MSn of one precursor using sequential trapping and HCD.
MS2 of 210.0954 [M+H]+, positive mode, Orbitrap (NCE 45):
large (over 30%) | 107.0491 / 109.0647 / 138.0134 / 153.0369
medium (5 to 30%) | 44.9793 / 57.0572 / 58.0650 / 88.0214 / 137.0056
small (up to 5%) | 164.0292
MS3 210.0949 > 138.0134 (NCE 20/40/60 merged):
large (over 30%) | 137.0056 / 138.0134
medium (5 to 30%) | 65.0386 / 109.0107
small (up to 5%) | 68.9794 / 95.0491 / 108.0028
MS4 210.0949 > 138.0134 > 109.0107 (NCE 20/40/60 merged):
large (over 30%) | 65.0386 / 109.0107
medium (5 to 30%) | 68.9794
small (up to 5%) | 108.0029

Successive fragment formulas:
C11H16NOS+ -(C4H10N)-> C7H6OS+ -(CHO)-> C6H5S+
Chemical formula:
C11H15NOS
Identify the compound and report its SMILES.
c1cc2c(cc1OC)CN(C)CCS2
